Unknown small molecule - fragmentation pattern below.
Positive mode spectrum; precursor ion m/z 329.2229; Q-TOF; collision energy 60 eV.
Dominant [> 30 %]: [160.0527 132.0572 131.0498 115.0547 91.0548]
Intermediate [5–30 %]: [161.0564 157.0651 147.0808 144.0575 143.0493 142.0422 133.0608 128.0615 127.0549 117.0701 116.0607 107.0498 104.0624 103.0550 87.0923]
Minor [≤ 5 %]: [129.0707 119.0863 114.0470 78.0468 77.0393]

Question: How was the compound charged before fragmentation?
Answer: [M+H]+
Question: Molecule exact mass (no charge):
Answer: 328.2151
Question: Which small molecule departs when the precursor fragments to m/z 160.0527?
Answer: C10H21N2
Question: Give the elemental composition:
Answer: C20H28N2O2
Question: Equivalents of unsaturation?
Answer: 8
Question: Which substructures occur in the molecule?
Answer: amide, methoxy, tertiary amine, benzene ring, piperazine
Question: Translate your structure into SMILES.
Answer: COc1ccccc1C1CC1C(=O)N1CCN(C2CCCC2)CC1
